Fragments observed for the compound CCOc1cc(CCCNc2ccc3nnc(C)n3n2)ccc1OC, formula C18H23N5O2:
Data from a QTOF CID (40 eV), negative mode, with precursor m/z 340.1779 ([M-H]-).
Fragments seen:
+++ over 30%:
133.0513 [C6H5N4-]; 134.0376; 135.0450 [C8H7O2-]; 148.0631 [C6H6N5-]; 174.0786 [C8H8N5-]
++ 5 to 30%:
106.0424; 133.0561; 149.0615 [C9H9O2-]; 163.0763 [C10H11O2-]
+ up to 5%:
121.0292 [C7H5O2-]
Collision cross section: 181.4
